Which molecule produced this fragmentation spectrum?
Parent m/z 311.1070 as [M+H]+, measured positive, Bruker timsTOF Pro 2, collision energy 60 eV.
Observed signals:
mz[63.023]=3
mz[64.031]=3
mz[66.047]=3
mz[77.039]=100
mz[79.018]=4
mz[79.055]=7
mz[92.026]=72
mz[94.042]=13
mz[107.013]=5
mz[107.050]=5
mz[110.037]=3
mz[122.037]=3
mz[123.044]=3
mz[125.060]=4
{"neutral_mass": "310.0987", "precursor_ion": "C14H19N2O4S+", "fragments": "94.042 C6H6O+; 92.026 C6H4O+; 77.039 C6H5+", "diagnostic_ions": "77.039 = phenyl", "formula": "C14H18N2O4S", "rdbe": "7", "groups": "methoxy, benzene ring, imidazole", "smiles": "COc1ccc(OC)c(S(=O)(=O)n2ccnc2C(C)C)c1"}
